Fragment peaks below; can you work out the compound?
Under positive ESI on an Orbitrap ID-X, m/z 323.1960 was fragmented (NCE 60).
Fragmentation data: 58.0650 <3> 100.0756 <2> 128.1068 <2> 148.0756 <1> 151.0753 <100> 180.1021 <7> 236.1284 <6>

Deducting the [M+H]+ adduct from the precursor gives 323.1960 - 1.0073 = 322.1887 Da.
At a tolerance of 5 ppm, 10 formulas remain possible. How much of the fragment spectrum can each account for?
C12H27ClN6O2 +1.0 ppm, 11%
C11H27N6O3P +1.5 ppm, 11%
C17H26N2O4 -1.7 ppm, 100%
C10H23FN8O3 +3.1 ppm, 11%
Scoring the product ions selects C17H26N2O4 (mass error -1.7 ppm, RDBE 6).
Fragment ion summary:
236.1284 C13H18NO3+, loss of morpholine (C4H9NO)
180.1021 C10H14NO2+, loss of C7H13NO2
151.0753 C9H11O2+, loss of C8H16N2O2
Verdict: 2-(3,4-dimethoxyphenyl)-N-[3-(4-morpholinyl)propyl]acetamide, formula C17H26N2O4, SMILES COc1ccc(CC(=O)NCCCN2CCOCC2)cc1OC.
